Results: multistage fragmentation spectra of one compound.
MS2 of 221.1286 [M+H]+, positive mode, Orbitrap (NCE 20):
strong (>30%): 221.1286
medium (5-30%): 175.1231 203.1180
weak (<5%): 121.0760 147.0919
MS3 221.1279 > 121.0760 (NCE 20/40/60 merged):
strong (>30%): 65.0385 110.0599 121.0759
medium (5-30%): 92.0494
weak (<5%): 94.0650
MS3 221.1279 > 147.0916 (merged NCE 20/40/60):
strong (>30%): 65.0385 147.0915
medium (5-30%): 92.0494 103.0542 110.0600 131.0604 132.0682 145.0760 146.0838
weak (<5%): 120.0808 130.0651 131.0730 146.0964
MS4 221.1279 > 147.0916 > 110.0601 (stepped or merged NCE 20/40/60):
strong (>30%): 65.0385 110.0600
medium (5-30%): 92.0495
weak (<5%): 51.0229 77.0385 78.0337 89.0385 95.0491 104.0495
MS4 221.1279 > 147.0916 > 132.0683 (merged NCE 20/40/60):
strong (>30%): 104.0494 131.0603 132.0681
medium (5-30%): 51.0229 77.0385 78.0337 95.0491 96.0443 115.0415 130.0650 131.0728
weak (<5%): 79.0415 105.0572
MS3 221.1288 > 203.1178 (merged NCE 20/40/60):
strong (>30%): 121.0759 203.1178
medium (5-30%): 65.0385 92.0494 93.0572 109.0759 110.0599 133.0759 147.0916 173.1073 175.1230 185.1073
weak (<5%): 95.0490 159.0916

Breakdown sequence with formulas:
C12H17N2O2+ -(C5H8O2)-> C7H9N2+
C12H17N2O2+ -(C3H6O2)-> C9H11N2+ -(CH3)-> C8H8N2+
C12H17N2O2+ -(H2O)-> C12H15N2O+
1. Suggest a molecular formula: C12H16N2O2
2. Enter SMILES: Cc1ccc(N2CCC(C(=O)O)CC2)nc1
